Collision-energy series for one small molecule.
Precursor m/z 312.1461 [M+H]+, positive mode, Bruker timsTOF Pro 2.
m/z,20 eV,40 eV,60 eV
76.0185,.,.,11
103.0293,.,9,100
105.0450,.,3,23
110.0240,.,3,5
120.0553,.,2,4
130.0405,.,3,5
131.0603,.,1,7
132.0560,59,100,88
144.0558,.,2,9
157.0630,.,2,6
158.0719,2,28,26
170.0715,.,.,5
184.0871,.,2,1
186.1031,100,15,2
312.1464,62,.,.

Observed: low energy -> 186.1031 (C11H12N3+) base peak; high energy -> 103.0293 (C6H3N2+) base peak.
Give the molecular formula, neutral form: C16H17N5O2
Any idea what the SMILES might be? Cc1cc(C(=O)NC2CCN(c3ccc(C#N)cn3)CC2)no1
